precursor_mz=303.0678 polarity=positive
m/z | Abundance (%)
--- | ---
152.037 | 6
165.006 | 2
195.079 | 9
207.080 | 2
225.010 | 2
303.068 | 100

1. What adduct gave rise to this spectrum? [M+H]+
2. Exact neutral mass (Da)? 302.0606
3. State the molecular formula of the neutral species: C8H18N2O6S2
4. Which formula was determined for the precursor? C8H19N2O6S2+
5. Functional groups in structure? tertiary amine; sulfonic acid; piperazine
6. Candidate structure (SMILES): O=S(=O)(O)CCN1CCN(CCS(=O)(=O)O)CC1
7. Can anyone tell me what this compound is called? PIPES
8. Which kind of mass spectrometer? Orbitrap ID-X
9. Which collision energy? NCE 20%
